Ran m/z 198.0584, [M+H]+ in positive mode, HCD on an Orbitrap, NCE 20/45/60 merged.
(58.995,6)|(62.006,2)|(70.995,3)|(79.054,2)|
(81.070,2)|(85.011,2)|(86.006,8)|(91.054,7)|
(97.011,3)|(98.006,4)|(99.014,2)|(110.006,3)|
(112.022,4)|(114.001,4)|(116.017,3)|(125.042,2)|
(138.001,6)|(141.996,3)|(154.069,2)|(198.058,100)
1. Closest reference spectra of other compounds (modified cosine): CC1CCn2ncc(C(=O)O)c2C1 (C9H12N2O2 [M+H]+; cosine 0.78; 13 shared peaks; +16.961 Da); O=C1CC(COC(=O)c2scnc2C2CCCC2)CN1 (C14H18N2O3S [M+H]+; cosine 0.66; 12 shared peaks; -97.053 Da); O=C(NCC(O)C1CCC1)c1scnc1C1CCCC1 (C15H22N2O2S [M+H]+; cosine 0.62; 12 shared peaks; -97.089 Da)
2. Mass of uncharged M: 197.0510
3. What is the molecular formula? C9H11NO2S
4. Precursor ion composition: C9H12NO2S+
5. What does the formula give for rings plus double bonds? 5
6. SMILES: c1(C(=O)O)scnc1C1CCCC1
7. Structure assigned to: 4-cyclopentyl-1,3-thiazole-5-carboxylic acid
